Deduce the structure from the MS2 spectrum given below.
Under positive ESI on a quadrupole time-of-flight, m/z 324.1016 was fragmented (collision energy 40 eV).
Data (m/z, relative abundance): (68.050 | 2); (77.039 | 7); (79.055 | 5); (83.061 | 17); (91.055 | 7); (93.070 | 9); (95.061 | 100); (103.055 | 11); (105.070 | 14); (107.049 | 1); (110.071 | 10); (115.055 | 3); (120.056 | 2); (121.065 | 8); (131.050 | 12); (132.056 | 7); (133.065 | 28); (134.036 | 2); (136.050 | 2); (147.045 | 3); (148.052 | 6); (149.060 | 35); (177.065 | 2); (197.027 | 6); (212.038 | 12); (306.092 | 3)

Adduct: [M+H]+
Neutral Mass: 323.0940
Precursor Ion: C14H18N3O4S+
Fragments: 149.060 C9H9O2+; 133.065 C9H9O+; 95.061 C5H7N2+
Diagnostic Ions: 91.055 = benzyl/tropylium
Formula: C14H17N3O4S
Rdbe: 8
Groups: carboxylic acid, sulfonamide, benzene ring, pyrazole
Smiles: CCc1ccc(S(=O)(=O)NCc2cnn(C)c2)cc1C(=O)O
